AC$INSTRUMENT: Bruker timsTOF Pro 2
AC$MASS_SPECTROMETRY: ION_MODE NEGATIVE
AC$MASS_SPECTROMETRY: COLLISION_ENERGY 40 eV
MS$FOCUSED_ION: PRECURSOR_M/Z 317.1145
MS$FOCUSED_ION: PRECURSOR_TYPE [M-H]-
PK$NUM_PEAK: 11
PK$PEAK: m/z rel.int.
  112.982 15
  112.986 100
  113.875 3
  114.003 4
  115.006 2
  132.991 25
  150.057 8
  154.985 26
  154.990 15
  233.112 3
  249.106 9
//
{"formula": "C14H20F2N2O2S", "smiles": "CN1CCC(CCO)(NC(=O)c2ccsc2C(F)F)CC1"}
